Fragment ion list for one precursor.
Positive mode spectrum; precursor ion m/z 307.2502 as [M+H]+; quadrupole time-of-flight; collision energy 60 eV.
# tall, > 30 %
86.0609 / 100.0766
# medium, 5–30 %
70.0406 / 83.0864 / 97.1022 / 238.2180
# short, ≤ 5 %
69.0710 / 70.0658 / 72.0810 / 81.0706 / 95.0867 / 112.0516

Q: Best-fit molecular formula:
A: C17H30N4O
Q: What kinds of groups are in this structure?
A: tertiary amine; morpholine
Q: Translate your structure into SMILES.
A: CC(C)(C)C1CCC(CN2CCOCC2c2nc[nH]n2)CC1
